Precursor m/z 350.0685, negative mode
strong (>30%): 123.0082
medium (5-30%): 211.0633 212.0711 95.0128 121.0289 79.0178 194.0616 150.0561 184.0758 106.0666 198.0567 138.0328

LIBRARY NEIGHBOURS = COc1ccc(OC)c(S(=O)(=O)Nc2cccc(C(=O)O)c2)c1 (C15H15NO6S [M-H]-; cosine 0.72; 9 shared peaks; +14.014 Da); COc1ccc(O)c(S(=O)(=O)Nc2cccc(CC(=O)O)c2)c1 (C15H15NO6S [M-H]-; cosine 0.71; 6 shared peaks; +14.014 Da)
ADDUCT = [M-H]-
NEUTRAL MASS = 351.0777
FORMULA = C16H17NO6S
FRAGMENTS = 150.0561 C8H8NO2-; 121.0289 C7H5O2-; 106.0666 C7H8N-
GROUPS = carboxylic acid, methoxy, aniline nitrogen, sulfonamide, benzene ring
SMILES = COc1ccc(OC)c(S(=O)(=O)Nc2ccc(CC(=O)O)cc2)c1
INSTRUMENT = Bruker timsTOF Pro 2
COLLISION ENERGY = 60 eV
CCS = 179.7
